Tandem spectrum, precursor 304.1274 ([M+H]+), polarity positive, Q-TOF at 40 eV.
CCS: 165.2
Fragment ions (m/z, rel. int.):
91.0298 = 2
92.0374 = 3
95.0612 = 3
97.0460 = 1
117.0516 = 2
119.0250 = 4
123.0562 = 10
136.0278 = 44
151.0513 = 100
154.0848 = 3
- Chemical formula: C13H16F3N3O2
- Candidate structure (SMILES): COc1ncccc1NC(=O)N1CCCC(C(F)(F)F)C1
